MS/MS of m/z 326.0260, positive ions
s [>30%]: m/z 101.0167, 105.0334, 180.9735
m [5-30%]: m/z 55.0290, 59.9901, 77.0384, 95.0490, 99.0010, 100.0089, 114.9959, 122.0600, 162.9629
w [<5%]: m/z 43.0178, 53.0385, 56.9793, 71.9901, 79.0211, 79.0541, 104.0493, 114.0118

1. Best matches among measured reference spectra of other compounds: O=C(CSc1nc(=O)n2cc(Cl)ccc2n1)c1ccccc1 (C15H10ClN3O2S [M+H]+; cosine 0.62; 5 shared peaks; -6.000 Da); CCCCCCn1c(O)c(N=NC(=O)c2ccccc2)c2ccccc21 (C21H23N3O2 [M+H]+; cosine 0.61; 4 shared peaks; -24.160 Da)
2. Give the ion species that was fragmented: [M+H]+
3. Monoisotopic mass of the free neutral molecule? 325.0191
4. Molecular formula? C12H11N3O4S2
5. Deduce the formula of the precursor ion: C12H12N3O4S2+
6. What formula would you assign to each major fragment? 162.9629 C3H3N2O2S2+, 105.0334 C7H5O+, 101.0167 C3H5N2S+, 99.0010 C3H3N2S+, 77.0384 C6H5+
7. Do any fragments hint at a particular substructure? 105.0334 = benzoyl; 77.0384 = phenyl
8. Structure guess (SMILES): CC(=O)Nc1ncc(S(=O)(=O)NC(=O)c2ccccc2)s1
9. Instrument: Orbitrap ID-X
10. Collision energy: NCE 60%
